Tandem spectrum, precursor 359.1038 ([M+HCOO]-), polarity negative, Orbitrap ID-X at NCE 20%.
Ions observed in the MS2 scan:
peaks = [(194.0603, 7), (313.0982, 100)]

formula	C20H14N2O2
smiles	O=C(Nc1ccccc1)c1ccc2noc(-c3ccccc3)c2c1
